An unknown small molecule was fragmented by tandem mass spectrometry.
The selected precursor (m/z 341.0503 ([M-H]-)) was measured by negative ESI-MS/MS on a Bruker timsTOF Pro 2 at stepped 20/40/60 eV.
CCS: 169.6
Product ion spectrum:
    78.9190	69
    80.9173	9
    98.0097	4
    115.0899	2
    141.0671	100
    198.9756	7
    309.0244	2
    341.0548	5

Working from [M-H]-: M = 341.0503 + 1.0073 = 342.0576 Da.
The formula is C14H19BrN2O3 (-1.0 ppm, RDBE 6).
Assigned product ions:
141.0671 C6H9N2O2-, loss of C8H9BrO
78.9190 Br-, loss of C14H18N2O3; bromide
The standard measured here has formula C14H19BrN2O3 and structure COc1ccc(Br)cc1CC(=O)NC(C(N)=O)C(C)C.
